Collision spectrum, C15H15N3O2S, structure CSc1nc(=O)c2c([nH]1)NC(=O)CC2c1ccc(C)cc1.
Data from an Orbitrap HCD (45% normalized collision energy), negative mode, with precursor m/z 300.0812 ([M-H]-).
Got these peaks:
      M/Z    I(rel)
  254.093       100
   41.998        76
  300.080        48
  184.076        47
  227.082        46
  211.087        30
  284.049        24
  266.093        18
  258.070        17
   57.975        17
   65.998         6
  212.082         4
